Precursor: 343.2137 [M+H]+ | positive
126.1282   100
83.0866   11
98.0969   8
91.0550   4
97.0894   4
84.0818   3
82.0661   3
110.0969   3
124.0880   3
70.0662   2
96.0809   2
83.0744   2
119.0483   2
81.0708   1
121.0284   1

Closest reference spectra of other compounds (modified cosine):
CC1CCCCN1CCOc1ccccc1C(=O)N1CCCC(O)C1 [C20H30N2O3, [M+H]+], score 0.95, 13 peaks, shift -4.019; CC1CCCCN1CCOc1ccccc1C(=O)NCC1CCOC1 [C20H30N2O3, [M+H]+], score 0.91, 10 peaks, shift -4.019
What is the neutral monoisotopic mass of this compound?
342.2056
Which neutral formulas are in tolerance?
C13H32Cl2N6 (-0.4 ppm), C10H28FN8O2P (+2.2 ppm), C19H26N4O2 (+2.5 ppm), C15H32ClFN2O3 (-6.2 ppm), C16H32F2O3S (+7.0 ppm); 33 CHNOPSFCl formulas within 10 ppm
Which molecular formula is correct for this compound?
C19H26N4O2
Which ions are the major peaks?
126.1282 C8H16N+; 98.0969 C6H12N+; 83.0866 C6H11+
Tentative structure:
CC1CCCCN1CCOc1ccccc1C(=O)Nc1cnn(C)c1
Instrument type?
Bruker timsTOF Pro 2
Energy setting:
60 eV
CCS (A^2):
180.7
